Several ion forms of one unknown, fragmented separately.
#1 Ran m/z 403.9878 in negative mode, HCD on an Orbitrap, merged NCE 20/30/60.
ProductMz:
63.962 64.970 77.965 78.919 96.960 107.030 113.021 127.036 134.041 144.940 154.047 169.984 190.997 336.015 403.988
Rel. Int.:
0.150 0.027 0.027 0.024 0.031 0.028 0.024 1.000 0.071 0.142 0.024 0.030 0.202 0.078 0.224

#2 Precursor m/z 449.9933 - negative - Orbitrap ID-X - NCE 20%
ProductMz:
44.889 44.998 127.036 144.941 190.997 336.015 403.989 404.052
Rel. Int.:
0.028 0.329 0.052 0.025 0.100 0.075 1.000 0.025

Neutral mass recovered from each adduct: 404.9951 from 403.9878 as [M-H]-, 404.9951 from 449.9933 as [M+HCOO]-.
formula	C14H14BrF2N3O2S
fragments	from the [M+HCOO]- precursor, 403.989 C14H13BrF2N3O2S-; 127.036 C7H5F2-
smiles	O=S(=O)(Cc1cc(F)ccc1F)N1CC(Cn2cc(Br)cn2)C1
